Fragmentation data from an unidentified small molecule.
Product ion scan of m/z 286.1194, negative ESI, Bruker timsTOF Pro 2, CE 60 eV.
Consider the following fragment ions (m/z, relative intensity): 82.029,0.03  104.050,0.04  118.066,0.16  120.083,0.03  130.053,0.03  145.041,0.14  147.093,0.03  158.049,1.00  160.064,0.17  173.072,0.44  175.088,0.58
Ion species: [M-H]-
Neutral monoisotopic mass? 287.1270
Parent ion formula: C15H16N3O3-
Loss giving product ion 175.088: C5H5NO2
Neutral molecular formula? C15H17N3O3
Determine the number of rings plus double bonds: 9
Translate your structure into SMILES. CN1CCc2ccc(NC(=O)C3CCC(=O)N3)cc2C1=O
